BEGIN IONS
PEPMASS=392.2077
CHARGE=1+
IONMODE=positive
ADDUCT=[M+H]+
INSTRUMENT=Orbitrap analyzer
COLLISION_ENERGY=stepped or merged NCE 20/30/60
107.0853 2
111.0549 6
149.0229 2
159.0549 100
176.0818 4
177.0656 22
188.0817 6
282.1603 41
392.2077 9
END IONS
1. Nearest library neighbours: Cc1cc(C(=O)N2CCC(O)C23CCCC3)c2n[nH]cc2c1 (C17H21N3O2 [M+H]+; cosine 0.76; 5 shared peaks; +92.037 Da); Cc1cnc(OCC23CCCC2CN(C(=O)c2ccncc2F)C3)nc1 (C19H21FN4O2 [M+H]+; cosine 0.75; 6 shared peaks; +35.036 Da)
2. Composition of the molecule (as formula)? C22H25N5O2
3. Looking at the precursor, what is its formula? C22H26N5O2+
4. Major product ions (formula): 282.1603 C17H20N3O+; 188.0817 C10H10N3O+; 176.0818 C9H10N3O+; 159.0549 C9H7N2O+; 111.0549 C5H7N2O+
5. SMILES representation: Cc1cnc(OCC23CCCC2CN(C(=O)c2nn(C)c4ccccc24)C3)nc1
